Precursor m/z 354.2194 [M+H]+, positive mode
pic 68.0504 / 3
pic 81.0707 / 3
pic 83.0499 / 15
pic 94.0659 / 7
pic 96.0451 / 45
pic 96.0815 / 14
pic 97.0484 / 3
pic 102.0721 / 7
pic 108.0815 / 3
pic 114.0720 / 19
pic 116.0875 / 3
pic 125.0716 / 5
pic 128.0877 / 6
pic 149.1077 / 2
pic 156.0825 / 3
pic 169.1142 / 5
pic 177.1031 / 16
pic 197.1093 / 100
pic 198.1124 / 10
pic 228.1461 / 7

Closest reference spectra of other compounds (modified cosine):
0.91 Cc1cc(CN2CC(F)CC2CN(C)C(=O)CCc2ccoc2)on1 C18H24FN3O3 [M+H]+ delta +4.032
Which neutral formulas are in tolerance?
C18H28FN3O3 (+1.9 ppm), C13H32ClN7S (-2.0 ppm), C12H29FN7O2P (+4.8 ppm), C13H26F3N7O (-8.4 ppm); 31 CHNOPSFCl formulas within 10 ppm
State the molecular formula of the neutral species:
C18H28FN3O3
Which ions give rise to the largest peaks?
197.1093 C10H14FN2O+, 169.1142 C9H14FN2+, 128.0877 C7H11FN+, 114.0720 C6H9FN+, 102.0721 C5H9FN+, 96.0815 C6H10N+, 83.0499 C5H7O+, 81.0707 C6H9+
Predicted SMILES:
C1OCCC1CCC(=O)N(C)CC1CC(F)CN1Cc1cc(C)no1
Instrument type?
Bruker timsTOF Pro 2
Collision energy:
40 eV
CCS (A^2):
182.1
